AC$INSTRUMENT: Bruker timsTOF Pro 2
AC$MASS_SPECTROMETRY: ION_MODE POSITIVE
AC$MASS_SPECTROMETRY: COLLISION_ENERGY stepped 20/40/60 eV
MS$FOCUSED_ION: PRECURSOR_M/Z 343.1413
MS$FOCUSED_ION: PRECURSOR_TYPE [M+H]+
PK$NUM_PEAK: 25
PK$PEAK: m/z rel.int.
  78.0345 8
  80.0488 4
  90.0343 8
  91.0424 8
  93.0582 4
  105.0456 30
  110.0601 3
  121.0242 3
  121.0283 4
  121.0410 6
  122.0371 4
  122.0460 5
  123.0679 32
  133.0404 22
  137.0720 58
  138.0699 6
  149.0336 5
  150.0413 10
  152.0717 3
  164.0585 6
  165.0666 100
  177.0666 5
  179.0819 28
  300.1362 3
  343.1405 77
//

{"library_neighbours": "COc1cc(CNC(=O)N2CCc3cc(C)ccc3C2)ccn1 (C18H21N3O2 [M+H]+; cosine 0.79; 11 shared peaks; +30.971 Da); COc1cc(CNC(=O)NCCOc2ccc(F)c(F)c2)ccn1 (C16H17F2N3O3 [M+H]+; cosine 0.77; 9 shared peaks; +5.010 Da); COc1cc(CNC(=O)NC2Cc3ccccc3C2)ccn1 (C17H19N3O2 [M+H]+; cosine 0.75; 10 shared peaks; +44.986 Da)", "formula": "C17H18N4O4", "precursor_ion": "C17H19N4O4+", "fragments": "165.0666 C8H9N2O2+; 137.0720 C7H9N2O+; 105.0456 C6H5N2+", "rdbe": "11", "groups": "methoxy; benzene ring; pyridine", "smiles": "c1(NCc2ccnc(OC)c2)nc(-c2ccc(OC)c(OC)c2)no1", "name": "3-(3,4-dimethoxyphenyl)-N-[(2-methoxypyridin-4-yl)methyl]-1,2,4-oxadiazol-5-amine"}
